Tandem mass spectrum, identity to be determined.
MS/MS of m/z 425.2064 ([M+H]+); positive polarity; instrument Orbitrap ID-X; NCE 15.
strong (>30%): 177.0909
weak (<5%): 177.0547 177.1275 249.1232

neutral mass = 424.1998
precursor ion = C24H29N2O5+
fragments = 177.0909 C11H13O2+
formula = C24H28N2O5
rdbe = 12
groups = amide; methoxy; benzene ring; indole
smiles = c12cccc(OCC(=O)NC3CCc4cc(OC)c(OC)cc43)c1ccn2CCOC
